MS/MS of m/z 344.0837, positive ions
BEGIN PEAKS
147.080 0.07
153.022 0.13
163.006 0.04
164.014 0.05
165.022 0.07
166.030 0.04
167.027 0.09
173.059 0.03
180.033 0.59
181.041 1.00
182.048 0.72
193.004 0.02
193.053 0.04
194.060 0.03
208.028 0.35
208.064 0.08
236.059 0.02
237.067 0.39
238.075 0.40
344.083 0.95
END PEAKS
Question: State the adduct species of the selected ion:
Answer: [M+H]+
Question: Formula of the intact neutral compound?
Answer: C14H18ClN3O3S
Question: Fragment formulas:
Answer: 238.075 C11H13ClN3O+, 208.064 C10H11ClN3+, 208.028 C9H7ClN3O+, 182.048 C8H9ClN3+, 180.033 C8H7ClN3+, 165.022 C8H6ClN2+, 163.006 C8H4ClN2+, 153.022 C7H6ClN2+
Question: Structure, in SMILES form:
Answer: CC(C)S(=O)(=O)C(C)C(=O)Nc1nc2cc(Cl)ccc2n1C
Question: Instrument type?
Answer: Bruker timsTOF Pro 2
Question: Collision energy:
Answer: stepped 20/40/60 eV
Question: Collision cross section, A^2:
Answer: 177.7
